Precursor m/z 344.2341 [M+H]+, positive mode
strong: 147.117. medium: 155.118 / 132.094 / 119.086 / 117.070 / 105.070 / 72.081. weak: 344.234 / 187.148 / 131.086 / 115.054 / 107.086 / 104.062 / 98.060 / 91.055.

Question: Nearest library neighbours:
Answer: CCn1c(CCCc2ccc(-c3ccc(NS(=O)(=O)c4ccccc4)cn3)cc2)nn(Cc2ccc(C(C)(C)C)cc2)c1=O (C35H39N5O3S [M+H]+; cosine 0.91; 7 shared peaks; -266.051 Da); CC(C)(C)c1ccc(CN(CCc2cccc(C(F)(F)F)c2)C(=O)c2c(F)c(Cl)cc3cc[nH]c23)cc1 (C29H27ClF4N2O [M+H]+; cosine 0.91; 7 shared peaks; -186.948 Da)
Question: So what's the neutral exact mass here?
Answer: 343.2260
Question: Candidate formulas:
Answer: C20H29N3O2 (+2.5 ppm), C10H30FN9OS (-2.9 ppm), C10H27F2N9O2 (+3.6 ppm); 20 CHNOPSFCl formulas within 10 ppm
Question: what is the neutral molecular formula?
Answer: C20H29N3O2
Question: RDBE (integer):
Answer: 8
Question: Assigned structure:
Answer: CC(C)(C)c1ccc(CNC(=O)NCC2CC(=O)N(C3CC3)C2)cc1
Question: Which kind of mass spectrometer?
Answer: Bruker timsTOF Pro 2
Question: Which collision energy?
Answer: stepped 20/40/60 eV
Question: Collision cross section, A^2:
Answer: 181.3
